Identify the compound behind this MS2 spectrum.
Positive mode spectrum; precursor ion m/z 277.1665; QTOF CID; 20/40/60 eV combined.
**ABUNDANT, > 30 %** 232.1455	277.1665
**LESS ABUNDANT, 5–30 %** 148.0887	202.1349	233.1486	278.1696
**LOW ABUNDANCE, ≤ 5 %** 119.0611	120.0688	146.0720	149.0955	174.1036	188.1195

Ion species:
[M+H]+
So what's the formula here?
C14H20N4O2
Annotation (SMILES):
NC(=O)C(O)C1CCN(c2ccnc(C3CC3)n2)CC1
